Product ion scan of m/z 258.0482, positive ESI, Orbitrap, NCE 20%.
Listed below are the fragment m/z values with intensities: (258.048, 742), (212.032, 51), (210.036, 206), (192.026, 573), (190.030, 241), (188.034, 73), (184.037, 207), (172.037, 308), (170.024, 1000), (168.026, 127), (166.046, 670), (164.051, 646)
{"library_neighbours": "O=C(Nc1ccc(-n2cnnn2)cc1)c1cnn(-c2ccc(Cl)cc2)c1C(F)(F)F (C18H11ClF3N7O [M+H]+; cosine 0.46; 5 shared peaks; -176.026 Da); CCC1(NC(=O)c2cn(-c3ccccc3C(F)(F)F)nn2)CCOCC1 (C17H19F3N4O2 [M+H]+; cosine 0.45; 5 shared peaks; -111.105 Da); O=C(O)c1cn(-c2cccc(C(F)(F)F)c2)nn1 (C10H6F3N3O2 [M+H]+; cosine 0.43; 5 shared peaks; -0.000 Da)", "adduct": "[M+H]+", "neutral_mass": "257.0412", "formula": "C10H6F3N3O2", "smiles": "O=C(O)c1cn(-c2ccccc2C(F)(F)F)nn1", "name": "1-[2-(trifluoromethyl)phenyl]-1H-1,2,3-triazole-4-carboxylic acid"}
